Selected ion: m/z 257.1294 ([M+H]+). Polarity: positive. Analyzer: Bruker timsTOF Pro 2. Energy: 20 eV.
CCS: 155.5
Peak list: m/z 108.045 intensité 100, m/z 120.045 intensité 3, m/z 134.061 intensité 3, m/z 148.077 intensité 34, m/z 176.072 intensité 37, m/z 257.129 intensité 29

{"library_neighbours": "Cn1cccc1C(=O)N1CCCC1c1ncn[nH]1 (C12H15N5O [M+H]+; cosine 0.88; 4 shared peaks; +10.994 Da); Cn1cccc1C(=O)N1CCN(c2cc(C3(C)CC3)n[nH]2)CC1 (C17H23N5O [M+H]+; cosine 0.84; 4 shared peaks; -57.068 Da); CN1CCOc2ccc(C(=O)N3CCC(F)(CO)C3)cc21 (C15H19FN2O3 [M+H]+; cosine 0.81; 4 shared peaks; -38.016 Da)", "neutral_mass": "256.1212", "candidate_formulas": "C14H21ClO2 (-3.5 ppm), C15H16N2O2 (+3.7 ppm), C7H20N4O4S (+6.2 ppm), C10H17ClN6 (+7.0 ppm); 19 CHNOPSFCl formulas within 10 ppm", "formula": "C15H16N2O2", "fragments": "176.072 C10H10NO2+; 148.077 C9H10NO+; 134.061 C8H8NO+; 108.045 C6H6NO+", "groups": "amide; benzene ring", "smiles": "CC1CN(C(=O)c2ccn(C)c2)c2ccccc2O1"}
